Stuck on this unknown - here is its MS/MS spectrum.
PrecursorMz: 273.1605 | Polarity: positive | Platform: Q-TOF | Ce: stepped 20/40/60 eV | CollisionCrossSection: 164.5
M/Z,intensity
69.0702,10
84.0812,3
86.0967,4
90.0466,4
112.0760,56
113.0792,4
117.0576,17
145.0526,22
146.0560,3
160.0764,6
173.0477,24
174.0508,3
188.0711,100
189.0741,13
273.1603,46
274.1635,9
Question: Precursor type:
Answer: [M+H]+
Question: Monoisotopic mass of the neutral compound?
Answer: 272.1525
Question: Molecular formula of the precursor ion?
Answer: C16H21N2O2+
Question: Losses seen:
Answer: C5H11N (piperidine) to 188.0711
Question: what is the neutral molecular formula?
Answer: C16H20N2O2
Question: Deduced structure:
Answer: COc1ccc2[nH]c(C)c(C(=O)N3CCCCC3)c2c1
